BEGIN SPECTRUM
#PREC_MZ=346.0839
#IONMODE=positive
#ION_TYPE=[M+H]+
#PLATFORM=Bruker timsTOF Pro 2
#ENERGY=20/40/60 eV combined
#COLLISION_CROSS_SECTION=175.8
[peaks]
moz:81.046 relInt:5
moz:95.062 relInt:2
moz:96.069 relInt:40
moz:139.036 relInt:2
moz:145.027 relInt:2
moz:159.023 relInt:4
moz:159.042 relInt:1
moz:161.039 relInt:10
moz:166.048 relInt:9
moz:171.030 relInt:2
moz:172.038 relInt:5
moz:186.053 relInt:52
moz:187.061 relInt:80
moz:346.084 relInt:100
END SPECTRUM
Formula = C14H14F3N3O2S
Smiles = CCn1cc(S(=O)(=O)N2CCCc3cc(F)c(F)c(F)c32)cn1
